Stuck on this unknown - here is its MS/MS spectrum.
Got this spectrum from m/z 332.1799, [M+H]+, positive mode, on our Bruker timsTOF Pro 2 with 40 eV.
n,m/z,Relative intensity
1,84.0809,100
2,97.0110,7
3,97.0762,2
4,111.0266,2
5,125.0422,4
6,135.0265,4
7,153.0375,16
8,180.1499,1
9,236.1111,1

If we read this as [M+H]+, the neutral should be 332.1799 - 1.0073 = 331.1726 Da.
Formula: C18H25N3OS, +2.4 ppm, RDBE 8 (one of 35 candidates at 10 ppm).
Product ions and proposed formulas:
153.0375 C8H9OS+, loss of C10H17N3
135.0265 C8H7S+, loss of C10H19N3O
125.0422 C7H9S+, loss of C11H17N3O
97.0110 C5H5S+, loss of C13H21N3O
84.0809 C5H10N+, loss of C13H16N2OS; tetrahydropyridinium (piperidine type)
Cleaved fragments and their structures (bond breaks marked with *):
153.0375 *C(=O)CCCc1cccs1
125.0422 *CCCc1cccs1
97.0110 *Cc1cccs1
84.0809 *C1CCCN(*)C1
Output: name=1-[3-(3,5-dimethyl-1H-pyrazol-1-yl)piperidin-1-yl]-4-(thiophen-2-yl)butan-1-one; formula=C18H25N3OS; smiles=Cc1cc(C)n(C2CCCN(C(=O)CCCc3cccs3)C2)n1
